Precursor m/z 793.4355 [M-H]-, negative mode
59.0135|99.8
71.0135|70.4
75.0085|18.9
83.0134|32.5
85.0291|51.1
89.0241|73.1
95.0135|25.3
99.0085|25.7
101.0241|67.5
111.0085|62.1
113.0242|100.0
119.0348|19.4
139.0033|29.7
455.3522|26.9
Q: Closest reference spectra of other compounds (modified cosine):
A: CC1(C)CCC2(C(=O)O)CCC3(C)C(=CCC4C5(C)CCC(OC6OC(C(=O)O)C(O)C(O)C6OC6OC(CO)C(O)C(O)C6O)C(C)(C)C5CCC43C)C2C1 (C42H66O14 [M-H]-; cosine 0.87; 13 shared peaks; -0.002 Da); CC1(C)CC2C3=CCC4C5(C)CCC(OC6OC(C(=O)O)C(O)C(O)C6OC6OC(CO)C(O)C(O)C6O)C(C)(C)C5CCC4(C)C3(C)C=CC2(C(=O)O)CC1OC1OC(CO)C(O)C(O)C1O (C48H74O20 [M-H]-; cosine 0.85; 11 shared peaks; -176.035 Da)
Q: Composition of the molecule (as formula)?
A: C42H66O14
Q: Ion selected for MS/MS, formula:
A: C42H65O14-
Q: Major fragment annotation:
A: 113.0242 C5H5O3-, 101.0241 C4H5O3-, 89.0241 C3H5O3-, 71.0135 C3H3O2-, 59.0135 C2H3O2-
Q: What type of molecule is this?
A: Prenol lipids / Terpene glycosides
Q: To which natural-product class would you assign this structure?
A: Terpenoids > Triterpenoids
Q: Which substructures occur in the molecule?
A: carboxylic acid; alcohol; glycoside
Q: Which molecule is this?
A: Calenduloside G
Q: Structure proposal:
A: CC1(C)CCC2(C(=O)O)CCC3(C)C(=CCC4C5(C)CCC(OC6OC(C(=O)O)C(O)C(OC7OC(CO)C(O)C(O)C7O)C6O)C(C)(C)C5CCC43C)C2C1
Q: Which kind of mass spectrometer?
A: Orbitrap ID-X
Q: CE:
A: NCE 45%
